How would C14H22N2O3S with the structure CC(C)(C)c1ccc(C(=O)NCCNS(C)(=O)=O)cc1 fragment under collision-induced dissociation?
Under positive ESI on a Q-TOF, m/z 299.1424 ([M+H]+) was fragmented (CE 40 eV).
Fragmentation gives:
high, 30-100% at m/z 161.097 [C11H13O+].
mid, 5-30% at m/z 91.055, 105.070, 118.078 [C9H10+], 133.102 [C10H13+], 146.073 [C10H10O+].
